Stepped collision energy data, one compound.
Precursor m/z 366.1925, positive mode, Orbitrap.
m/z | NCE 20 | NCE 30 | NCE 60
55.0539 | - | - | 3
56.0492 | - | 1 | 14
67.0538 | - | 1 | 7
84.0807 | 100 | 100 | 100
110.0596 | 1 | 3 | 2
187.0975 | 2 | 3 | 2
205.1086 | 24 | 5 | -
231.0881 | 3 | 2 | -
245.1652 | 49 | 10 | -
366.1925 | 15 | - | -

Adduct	[M+H]+
Fragments	245.1652 C15H21N2O+; 205.1086 C10H13N4O+; 84.0807 C5H10N+; 56.0492 C3H6N+
Formula	C20H23N5O2
Smiles	N#Cc1nccnc1OC1CCCN(C(=O)NCCCc2ccccc2)C1
